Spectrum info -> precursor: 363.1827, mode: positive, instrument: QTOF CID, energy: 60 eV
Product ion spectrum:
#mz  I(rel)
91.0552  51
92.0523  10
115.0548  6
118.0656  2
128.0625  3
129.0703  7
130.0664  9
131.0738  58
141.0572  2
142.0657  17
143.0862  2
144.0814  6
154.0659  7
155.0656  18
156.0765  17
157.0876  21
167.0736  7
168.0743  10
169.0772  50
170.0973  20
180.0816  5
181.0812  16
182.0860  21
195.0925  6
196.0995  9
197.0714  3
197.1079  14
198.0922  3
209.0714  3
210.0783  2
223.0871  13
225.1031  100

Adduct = [M+H]+
Neutral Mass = 362.1743
Formula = C21H22N4O2
Smiles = COc1ccc(C)nc1NC(=O)c1nn(-c2ccc(C)cc2)c2c1CCC2
